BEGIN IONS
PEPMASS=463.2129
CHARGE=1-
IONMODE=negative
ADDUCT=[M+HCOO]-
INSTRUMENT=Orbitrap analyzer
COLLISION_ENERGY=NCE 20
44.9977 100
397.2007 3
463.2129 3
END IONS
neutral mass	418.2156
candidate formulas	C21H36Cl2N2O2 (-1.6 ppm), C24H31FO5 (-2.0 ppm), C14H36Cl2N8S (-3.3 ppm), C21H32F2O6 (-4.8 ppm); 59 CHNOPSFCl formulas within 5 ppm
formula	C24H31FO5
rdbe	9
class	Lipids and lipid-like molecules > Steroids and steroid derivatives > Pregnane steroids
smiles	C1(OC(C)=O)(C(C)=O)CCC2C3CC(C)C4=CC(=O)C=CC4(C)C3(F)C(O)CC21C
name	Fluorometholone acetate
